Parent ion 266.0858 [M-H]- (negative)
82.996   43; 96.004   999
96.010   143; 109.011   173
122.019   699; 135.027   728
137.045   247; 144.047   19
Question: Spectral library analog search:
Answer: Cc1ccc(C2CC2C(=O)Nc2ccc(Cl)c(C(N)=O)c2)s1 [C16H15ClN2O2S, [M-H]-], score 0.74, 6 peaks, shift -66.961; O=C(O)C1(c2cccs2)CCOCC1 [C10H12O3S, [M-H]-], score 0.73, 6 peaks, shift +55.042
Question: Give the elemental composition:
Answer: C13H17NO3S
Question: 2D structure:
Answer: Cc1ccc(C2C(C(=O)O)CC(=O)N2C(C)C)s1
Question: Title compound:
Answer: 2-(5-methylthiophen-2-yl)-5-oxo-1-(propan-2-yl)pyrrolidine-3-carboxylic acid
Question: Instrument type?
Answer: Bruker timsTOF Pro 2
Question: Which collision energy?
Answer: 60 eV
Question: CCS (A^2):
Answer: 166.4
